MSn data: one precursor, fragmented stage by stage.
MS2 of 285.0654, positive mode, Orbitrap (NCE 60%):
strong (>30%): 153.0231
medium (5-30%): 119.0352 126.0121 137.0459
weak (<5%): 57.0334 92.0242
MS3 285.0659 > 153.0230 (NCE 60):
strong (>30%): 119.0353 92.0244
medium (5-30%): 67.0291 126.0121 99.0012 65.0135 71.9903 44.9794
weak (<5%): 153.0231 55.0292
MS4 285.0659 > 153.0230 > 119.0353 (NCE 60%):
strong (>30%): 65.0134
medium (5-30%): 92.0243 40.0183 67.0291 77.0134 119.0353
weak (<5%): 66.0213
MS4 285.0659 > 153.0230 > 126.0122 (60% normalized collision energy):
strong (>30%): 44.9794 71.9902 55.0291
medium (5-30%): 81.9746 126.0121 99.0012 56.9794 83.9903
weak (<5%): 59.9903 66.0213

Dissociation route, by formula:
C10H13N4O4S+ -(C5H8O4)-> C5H5N4S+ -(H2S)-> C5H3N4+
C10H13N4O4S+ -(C5H8O4)-> C5H5N4S+ -(CHN)-> C4H4N3S+
{"adduct": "[M+H]+", "formula": "C10H12N4O4S", "class": "Nucleosides, nucleotides, and analogues > Purine nucleosides", "smiles": "OCC1OC(n2cnc3c(=S)nc[nH]c32)C(O)C1O", "name": "(2R,3S,4R,5R)-2-(hydroxymethyl)-5-(6-sulfanylpurin-9-yl)oxolane-3,4-diol"}
